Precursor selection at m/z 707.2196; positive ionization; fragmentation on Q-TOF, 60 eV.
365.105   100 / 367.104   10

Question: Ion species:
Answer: [2M+Na]+
Question: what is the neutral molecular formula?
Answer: C17H18N4O2S
